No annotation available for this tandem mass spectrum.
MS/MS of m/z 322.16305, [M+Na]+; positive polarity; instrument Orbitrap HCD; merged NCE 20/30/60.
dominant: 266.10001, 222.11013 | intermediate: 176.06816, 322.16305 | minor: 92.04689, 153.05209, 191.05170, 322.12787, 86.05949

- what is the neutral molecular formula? C15H25NO5
- What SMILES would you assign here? CCOC(=O)C(C)C(=O)C1CCCN1C(=O)OC(C)(C)C
